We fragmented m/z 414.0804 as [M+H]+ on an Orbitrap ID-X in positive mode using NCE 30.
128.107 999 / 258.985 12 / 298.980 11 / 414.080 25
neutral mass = 413.0732
formula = C18H21Cl2N3O2S
precursor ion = C18H22Cl2N3O2S+
groups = amide, tertiary amine, benzene ring, morpholine, thiazole, aryl chloride
smiles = CC1CN(CC(=O)Nc2ncc(Cc3ccc(Cl)cc3Cl)s2)CC(C)O1
